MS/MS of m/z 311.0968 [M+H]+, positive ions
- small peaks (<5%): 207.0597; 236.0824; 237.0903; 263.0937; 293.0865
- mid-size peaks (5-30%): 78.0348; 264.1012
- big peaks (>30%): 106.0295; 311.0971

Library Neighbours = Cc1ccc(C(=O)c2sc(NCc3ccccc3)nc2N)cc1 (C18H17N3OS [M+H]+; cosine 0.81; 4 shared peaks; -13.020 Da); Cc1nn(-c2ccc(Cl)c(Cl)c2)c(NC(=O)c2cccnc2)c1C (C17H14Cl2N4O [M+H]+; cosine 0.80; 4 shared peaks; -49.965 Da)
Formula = C16H14N4OS
Fragments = 264.1012 C15H12N4O+, 106.0295 C6H4NO+, 78.0348 C5H4N+
Rdbe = 12
Smiles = CSc1cnn(-c2ccccc2)c1NC(=O)c1cccnc1
Instrument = Bruker timsTOF Pro 2
Collision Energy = 20 eV
Ccs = 173.1
